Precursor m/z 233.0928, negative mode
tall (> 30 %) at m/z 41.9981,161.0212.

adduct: [M-H]-
candidate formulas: C10H16F2N2S (-0.6 ppm), C12H14N2O3 (-1.6 ppm), C7H15ClN6O (+2.1 ppm), C7H14F4N2O2 (+4.0 ppm); 5 CHNOPSFCl formulas within 5 ppm
formula: C12H14N2O3
fragments: 41.9981 CNO-
smiles: C(=O)(O)C1CCCN(C(=O)c2ccncc2)C1
instrument: Orbitrap ID-X
collision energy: NCE 60
